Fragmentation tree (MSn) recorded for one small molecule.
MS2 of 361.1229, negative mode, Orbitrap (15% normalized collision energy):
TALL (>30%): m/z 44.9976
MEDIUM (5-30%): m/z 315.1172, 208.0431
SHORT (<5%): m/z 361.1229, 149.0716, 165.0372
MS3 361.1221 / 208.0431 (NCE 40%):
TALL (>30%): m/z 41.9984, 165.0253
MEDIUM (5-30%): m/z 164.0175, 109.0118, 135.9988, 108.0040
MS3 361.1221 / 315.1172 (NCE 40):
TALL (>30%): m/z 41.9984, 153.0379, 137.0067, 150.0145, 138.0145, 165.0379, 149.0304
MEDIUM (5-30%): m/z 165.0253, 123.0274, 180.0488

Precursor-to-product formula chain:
C18H21N2O4S-, minus C8H11NO2 gives C10H10NO2S-
C18H21N2O4S-, minus CH2O2 gives C17H19N2O2S-
Anyone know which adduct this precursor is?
[M+HCOO]-
MolecularFormula:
C17H20N2O2S
Proposed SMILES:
C(NC(=O)NCC(O)c1ccc(SC)cc1)c1ccccc1
